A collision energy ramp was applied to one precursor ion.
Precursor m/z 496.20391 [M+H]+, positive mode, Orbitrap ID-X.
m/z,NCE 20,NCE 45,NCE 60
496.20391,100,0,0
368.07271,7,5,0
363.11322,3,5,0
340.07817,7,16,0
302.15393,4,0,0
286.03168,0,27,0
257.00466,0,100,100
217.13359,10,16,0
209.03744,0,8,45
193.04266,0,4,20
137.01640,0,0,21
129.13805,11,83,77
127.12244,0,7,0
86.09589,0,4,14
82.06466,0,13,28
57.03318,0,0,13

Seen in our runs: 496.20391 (C22H34N5O4S2+) tops the low-energy scan, 257.00466 (C9H9N2O3S2+) tops the high-energy scan.
Q: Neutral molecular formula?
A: C22H33N5O4S2
Q: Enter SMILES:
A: CCCN1CCN(C(=O)C2CCN(S(=O)(=O)c3cc(-c4noc(CC)n4)sc3C)CC2)CC1
